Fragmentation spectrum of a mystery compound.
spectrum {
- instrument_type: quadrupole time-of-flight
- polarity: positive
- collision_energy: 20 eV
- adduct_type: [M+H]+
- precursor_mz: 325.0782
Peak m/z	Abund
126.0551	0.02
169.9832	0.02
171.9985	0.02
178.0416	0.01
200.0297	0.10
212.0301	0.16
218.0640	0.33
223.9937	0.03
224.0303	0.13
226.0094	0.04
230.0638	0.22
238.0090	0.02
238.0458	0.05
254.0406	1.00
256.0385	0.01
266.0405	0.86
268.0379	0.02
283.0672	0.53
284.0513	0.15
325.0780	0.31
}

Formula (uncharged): C15H17ClN2O2S. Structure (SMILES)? CC(=O)N1CC(C(=O)N2CCCSc3ccc(Cl)cc32)C1.
